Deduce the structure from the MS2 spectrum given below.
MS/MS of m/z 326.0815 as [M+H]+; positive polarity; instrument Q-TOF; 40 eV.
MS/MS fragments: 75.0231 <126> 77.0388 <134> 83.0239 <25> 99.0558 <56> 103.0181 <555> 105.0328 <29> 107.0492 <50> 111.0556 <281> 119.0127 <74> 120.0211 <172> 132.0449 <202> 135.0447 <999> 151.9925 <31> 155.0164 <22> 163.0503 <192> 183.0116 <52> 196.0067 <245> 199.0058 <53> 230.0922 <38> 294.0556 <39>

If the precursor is [M+H]+, then M = 326.0815 - 1.0073 = 325.0742 Da.
76 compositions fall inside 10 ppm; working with C13H15N3O5S (+3.0 ppm; RDBE 8).
Fragment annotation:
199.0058 C8H7O4S+, loss of C5H9N3O
196.0067 C8H6NO3S+, loss of C5H10N2O2
135.0447 C8H7O2+, loss of C5H9N3O3S
119.0127 C7H3O2+, loss of C6H13N3O3S
111.0556 C5H7N2O+, loss of C8H9NO4S
103.0181 C7H3O+, loss of C6H13N3O4S
99.0558 C4H7N2O+, loss of C9H9NO4S
77.0388 C6H5+, loss of C7H11N3O5S; phenyl
75.0231 C6H3+, loss of C7H13N3O5S
Observed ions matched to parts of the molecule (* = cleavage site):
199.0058 *S(=O)(=O)c1ccc(C(=O)OC)cc1
196.0067 *CNS(=O)(=O)c1ccc(C(*)=O)cc1
135.0447 *c1ccc(C(=O)OC)cc1
119.0127 *OC(=O)c1ccc(*)cc1
The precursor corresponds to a C13H15N3O5S species with structure COC(=O)c1ccc(S(=O)(=O)NCCc2nc(C)no2)cc1.
